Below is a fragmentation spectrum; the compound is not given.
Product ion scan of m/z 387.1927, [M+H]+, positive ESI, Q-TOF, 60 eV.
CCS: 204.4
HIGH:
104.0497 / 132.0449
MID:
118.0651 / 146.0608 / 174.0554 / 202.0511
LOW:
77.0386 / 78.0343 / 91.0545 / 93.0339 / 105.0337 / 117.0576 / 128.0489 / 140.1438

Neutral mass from [M+H]+: 387.1927 - 1.0073 = 386.1854 Da.
Even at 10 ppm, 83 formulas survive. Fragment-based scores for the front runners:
C14H26N8O3S +1.5 ppm, 100%
C21H26N2O5 +3.2 ppm, 100%
C19H28F2N2O2S +3.8 ppm, 100%
Tie-break: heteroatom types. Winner C21H26N2O5 (+3.2 ppm, RDBE 10); runner-up C14H26N8O3S needs more element kinds.
The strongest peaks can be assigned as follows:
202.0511 C11H8NO3+, loss of C10H19NO2
174.0554 C10H8NO2+, loss of C11H19NO3
146.0608 C9H8NO+, loss of C12H19NO4
132.0449 C8H6NO+, loss of C13H21NO4
104.0497 C7H6N+, loss of C14H21NO5
Fragments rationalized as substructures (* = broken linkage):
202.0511 *C(=O)c1cccc(N2C(=O)CCC2=O)c1
174.0554 *c1cccc(N2C(=O)CCC2=O)c1
Output: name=1-[(cyclohexylmethyl)carbamoyl]ethyl 3-(2,5-dioxopyrrolidin-1-yl)benzoate; formula=C21H26N2O5; smiles=CC(OC(=O)c1cccc(N2C(=O)CCC2=O)c1)C(=O)NCC1CCCCC1
Because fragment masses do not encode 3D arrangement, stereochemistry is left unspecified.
